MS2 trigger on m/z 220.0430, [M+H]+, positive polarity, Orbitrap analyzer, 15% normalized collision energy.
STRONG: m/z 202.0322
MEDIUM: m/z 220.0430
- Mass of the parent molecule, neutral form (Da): 219.0354
- Can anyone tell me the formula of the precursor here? C11H10NO2S+
- Empirical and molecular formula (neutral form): C11H9NO2S
- Which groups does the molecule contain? carboxylic acid, benzene ring, thiazole
- Annotated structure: O=C(O)c1ncsc1Cc1ccccc1
